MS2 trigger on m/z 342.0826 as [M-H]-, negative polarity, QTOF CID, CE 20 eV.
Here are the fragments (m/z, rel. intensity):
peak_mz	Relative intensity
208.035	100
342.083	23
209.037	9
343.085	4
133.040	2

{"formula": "C16H14FN5OS", "groups": "urea, benzene ring, pyridine, aryl fluoride", "smiles": "C(NC(=O)Nc1nnc(Cc2cccc(F)c2)s1)c1ccccn1"}
